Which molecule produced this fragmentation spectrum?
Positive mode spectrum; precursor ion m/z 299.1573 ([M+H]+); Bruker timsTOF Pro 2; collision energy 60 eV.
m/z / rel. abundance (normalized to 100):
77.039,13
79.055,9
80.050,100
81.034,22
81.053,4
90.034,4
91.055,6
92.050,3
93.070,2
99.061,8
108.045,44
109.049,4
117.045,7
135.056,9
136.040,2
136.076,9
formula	C15H20F2N2O2
smiles	CCOc1cccc(CC(=O)NC2CCCC(F)(F)C2)n1
name	N-(3,3-difluorocyclohexyl)-2-(6-ethoxypyridin-2-yl)acetamide
